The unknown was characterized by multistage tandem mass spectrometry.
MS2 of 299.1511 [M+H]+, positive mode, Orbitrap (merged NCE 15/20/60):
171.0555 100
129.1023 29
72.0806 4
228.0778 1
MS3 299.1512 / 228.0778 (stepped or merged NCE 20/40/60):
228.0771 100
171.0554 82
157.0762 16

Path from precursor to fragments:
C16H19N4O2+, minus C4H9N gives C12H10N3O2+
What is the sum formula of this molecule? C16H18N4O2. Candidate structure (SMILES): O=C(NCC(=O)N1CCCC1)Nc1ccc2cnccc2c1.
